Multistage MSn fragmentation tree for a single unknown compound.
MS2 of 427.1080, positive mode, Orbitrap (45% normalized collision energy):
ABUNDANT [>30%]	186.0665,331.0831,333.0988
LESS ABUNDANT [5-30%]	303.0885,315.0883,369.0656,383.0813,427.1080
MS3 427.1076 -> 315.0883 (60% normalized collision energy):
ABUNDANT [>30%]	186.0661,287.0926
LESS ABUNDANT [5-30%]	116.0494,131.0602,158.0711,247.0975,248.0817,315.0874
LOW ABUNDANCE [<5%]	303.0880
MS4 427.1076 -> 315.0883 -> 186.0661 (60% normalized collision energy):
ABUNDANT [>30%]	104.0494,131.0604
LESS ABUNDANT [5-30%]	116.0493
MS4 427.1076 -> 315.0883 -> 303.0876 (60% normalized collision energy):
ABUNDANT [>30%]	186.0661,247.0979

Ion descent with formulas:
C20H19N4O5S+ -(C2H8O3S)-> C18H11N4O2+ -(C)-> C17H11N4O2+
1. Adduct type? [M+H]+
2. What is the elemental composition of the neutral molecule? C20H18N4O5S
3. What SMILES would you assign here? COc1cccc(-c2nc3c(c(S(C)(=O)=O)nn3-c3ccccc3)c(=O)[nH]2)c1OC
